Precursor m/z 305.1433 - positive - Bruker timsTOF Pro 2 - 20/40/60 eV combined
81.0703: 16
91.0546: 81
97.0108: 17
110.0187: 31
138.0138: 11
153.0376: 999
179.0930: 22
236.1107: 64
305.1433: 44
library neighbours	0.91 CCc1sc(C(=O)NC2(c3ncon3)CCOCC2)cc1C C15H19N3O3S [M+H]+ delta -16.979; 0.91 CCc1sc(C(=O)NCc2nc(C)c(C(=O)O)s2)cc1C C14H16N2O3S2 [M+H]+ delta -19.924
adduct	[M+H]+
candidate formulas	C9H19F3N4O4 (+0.6 ppm), C15H20N4OS (+0.8 ppm), C10H15F3N8 (-3.8 ppm), C12H18F6N2 (-4.6 ppm); 31 CHNOPSFCl formulas within 10 ppm
formula	C15H20N4OS
precursor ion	C15H21N4OS+
smiles	CCc1cc(C(=O)N2CCCC(n3cncn3)C2)sc1C
